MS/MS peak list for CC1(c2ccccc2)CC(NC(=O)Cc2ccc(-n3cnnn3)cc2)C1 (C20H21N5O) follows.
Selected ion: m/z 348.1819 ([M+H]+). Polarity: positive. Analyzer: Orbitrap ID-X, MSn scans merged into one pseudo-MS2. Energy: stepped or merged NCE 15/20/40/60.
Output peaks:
m/z 145.1011   100 C11H13+, 91.0541   32 C7H7+, 117.0698   25 C9H9+, 131.0602   23, 115.0541   19 C9H7+, 105.0697   17 C8H9+, 130.0776   10 C10H10+, 176.0819   9, 320.1759   9, 129.0697   6 C10H9+, 116.0619   6 C9H8+, 65.0385   5 C5H5+, 84.0806   4 C5H10N+, 103.0540   4 C8H7+, 104.0494   4 C7H6N+, 128.0618   4 C10H8+
